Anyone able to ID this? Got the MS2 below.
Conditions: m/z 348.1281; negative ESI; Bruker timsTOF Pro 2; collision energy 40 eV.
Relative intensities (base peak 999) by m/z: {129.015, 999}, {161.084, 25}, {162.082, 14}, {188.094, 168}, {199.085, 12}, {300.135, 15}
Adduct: [M-H]-
Neutral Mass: 349.1350
Precursor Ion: C16H16F2N5O2-
Fragments: 188.094 C9H10N5-
Formula: C16H17F2N5O2
Rdbe: 10
Groups: alcohol, benzene ring, pyrimidine, aryl fluoride
Smiles: CCc1cc(NCC(O)COc2ccc(F)c(F)c2)n2ncnc2n1
Name: 1-(3,4-difluorophenoxy)-3-({5-ethyl-[1,2,4]triazolo[1,5-a]pyrimidin-7-yl}amino)propan-2-ol
